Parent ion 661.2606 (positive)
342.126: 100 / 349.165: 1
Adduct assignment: [2M+Na]+
Exact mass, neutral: 319.1354
Empirical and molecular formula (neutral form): C16H21N3O2S
Instrument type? Bruker timsTOF Pro 2
Collision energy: 40 eV
CCS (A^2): 254.7
